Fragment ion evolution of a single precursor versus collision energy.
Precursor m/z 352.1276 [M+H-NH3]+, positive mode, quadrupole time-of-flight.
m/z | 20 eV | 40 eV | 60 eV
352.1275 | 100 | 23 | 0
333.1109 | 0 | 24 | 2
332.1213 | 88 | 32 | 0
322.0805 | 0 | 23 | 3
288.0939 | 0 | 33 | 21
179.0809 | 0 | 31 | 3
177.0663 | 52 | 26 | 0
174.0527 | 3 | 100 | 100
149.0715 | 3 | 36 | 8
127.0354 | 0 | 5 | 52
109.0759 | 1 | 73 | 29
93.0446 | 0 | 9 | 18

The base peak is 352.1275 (C17H17F3N3O2+) when the collision energy is low and 174.0527 (C8H7F3N+) when it is high.
Q: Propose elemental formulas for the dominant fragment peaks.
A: 333.1109 C17H14F3N3O+; 332.1213 C17H16F2N3O2+; 322.0805 C15H11F3N3O2+; 288.0939 C15H12F2N3O+; 179.0809 C9H11N2O2+; 177.0663 C9H9N2O2+; 174.0527 C8H7F3N+; 149.0715 C8H9N2O+
Q: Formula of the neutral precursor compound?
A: C17H19F3N4O2
Q: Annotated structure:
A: CCc1n[nH]c(=O)c(C(=O)Nc2cc(CN)cc(C(F)(F)F)c2)c1CC
